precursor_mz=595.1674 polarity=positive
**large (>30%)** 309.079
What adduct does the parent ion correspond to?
[2M+Na]+
Monoisotopic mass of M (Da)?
286.0888
From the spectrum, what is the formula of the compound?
C14H14N4OS
Note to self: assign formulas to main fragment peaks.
309.079 C14H14N4NaOS+
Instrument:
Bruker timsTOF Pro 2
CE:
40 eV
Collision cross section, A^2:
232.5
